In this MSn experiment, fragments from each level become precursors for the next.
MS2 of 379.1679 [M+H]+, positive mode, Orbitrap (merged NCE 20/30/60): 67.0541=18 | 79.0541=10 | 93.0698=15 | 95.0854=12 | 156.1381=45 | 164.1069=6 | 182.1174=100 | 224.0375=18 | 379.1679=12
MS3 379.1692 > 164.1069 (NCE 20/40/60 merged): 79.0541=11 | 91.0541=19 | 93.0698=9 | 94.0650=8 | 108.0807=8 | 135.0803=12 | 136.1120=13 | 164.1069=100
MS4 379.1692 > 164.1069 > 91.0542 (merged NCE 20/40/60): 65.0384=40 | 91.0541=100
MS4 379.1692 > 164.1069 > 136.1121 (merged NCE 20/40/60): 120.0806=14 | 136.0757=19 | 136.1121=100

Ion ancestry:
C19H27N2O4S+ -(C9H13NO3S)-> C10H14NO+ -(C3H7NO)-> C7H7+
C19H27N2O4S+ -(C9H13NO3S)-> C10H14NO+ -(CO)-> C9H14N+
formula	C19H26N2O4S
smiles	CSc1cc2c(cc1NC(=O)N1CCC(C3CCOCC3)C1)OCCO2
